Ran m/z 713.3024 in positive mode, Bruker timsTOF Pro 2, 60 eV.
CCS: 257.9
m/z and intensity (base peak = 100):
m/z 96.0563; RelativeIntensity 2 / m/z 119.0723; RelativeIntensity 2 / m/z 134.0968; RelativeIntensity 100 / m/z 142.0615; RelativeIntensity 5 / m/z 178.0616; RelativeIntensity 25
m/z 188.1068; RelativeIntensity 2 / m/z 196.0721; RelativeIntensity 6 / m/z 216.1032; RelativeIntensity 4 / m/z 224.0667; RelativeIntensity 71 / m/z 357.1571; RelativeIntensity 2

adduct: [2M+H]+
neutral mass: 356.1485
formula: C18H20N4O4
smiles: CCc1ccc(N2CC(C(=O)Nc3ccn(CC(=O)O)n3)CC2=O)cc1
